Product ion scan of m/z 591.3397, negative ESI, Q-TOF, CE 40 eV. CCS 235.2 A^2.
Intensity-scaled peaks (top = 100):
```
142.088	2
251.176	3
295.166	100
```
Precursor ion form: [2M-H]-. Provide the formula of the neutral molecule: C15H24N2O4. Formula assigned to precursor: C30H47N4O8-. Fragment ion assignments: 295.166 C15H23N2O4-. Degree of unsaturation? 5. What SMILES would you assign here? C1(=O)CCCCCN1CC(=O)N1CCC(CC(=O)O)CC1. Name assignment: 2-{1-[2-(2-oxoazepan-1-yl)acetyl]piperidin-4-yl}acetic acid.
